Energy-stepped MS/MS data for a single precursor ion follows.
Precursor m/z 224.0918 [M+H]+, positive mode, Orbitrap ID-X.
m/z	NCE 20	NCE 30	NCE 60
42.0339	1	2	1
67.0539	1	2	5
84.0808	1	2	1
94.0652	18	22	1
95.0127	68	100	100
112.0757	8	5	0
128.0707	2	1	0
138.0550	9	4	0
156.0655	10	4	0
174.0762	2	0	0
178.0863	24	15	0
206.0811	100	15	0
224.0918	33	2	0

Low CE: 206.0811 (C11H12NO3+) most intense. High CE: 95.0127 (C5H3O2+) most intense.
What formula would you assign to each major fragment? 206.0811 C11H12NO3+; 178.0863 C10H12NO2+; 95.0127 C5H3O2+; 94.0652 C6H8N+. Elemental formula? C11H13NO4. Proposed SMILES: O=C(O)C1CCCN(C(=O)c2ccco2)C1.
